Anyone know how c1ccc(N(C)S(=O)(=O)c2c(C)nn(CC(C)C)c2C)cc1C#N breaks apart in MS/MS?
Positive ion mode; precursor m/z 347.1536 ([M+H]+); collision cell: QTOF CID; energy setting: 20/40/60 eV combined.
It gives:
peak_mz  INTENSITY
347.155  100
152.132  38
96.069  31
159.023  26
291.091  23
109.077  18
95.061  11
131.061  9
132.069  9
137.108  5
215.086  3
111.056  2
